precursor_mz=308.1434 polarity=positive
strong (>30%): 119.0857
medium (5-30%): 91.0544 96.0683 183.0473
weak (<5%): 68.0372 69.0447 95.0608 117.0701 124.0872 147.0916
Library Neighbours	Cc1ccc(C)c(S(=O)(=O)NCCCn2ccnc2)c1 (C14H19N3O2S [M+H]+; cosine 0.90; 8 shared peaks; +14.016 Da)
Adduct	[M+H]+
Formula	C15H21N3O2S
Smiles	Cc1cc(C)c(S(=O)(=O)NCCCn2ccnc2)c(C)c1
Instrument	Bruker timsTOF Pro 2
Collision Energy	40 eV
Ccs	171.2
